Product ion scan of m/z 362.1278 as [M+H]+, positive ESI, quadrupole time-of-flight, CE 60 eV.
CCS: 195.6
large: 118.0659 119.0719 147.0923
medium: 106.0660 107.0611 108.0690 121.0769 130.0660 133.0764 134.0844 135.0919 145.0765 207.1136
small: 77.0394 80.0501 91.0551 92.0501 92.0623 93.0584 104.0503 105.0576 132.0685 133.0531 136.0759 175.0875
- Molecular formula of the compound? C18H20ClN3O3
- Deduced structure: c1cc(NC(C)C(=O)Nc2ccccc2Cl)ccc1NC(=O)COC
